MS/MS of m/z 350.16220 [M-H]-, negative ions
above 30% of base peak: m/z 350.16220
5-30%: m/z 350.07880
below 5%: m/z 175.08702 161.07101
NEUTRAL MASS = 351.1695
CANDIDATE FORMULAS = C19H21N5O2 (-0.1 ppm), C19H29NOS2 (+1.2 ppm), C13H26ClF4N3O (-1.6 ppm), C14H22ClN9 (+2.3 ppm), C14H21F4N5O (+3.6 ppm); 20 CHNOPSFCl formulas within 5 ppm
FORMULA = C19H21N5O2
SMILES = C(c1ncc(NC(=O)Cn2c(=O)n(CC)c3ccccc32)cn1)C1CC1
INSTRUMENT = Orbitrap ID-X
COLLISION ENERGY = NCE 20%
